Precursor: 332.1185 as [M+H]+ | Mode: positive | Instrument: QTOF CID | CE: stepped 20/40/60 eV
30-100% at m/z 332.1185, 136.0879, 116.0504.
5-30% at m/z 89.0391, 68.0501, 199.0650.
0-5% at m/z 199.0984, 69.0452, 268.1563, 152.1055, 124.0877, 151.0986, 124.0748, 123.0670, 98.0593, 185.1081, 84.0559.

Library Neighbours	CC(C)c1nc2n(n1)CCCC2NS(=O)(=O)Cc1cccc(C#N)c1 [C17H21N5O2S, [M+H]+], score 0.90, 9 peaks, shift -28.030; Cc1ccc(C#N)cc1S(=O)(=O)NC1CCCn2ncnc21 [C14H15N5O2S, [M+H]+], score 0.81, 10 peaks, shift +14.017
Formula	C15H17N5O2S
Fragments	199.0650 C7H11N4OS+; 136.0879 C7H10N3+; 116.0504 C8H6N+; 89.0391 C7H5+; 68.0501 C4H6N+
Smiles	Cc1nc2n(n1)CCCC2NS(=O)(=O)Cc1cccc(C#N)c1
Name	1-(3-cyanophenyl)-N-{2-methyl-5H,6H,7H,8H-[1,2,4]triazolo[1,5-a]pyridin-8-yl}methanesulfonamide
